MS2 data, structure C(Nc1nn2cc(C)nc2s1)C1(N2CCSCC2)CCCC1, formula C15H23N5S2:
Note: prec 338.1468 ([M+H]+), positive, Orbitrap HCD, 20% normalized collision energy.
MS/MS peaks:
96.056 19
104.053 11 C4H10NS+
137.071 14
155.039 2 C5H7N4S+
176.118 5
184.116 27 C10H18NS+
235.101 100 C11H15N4S+
338.147 28 C15H24N5S2+
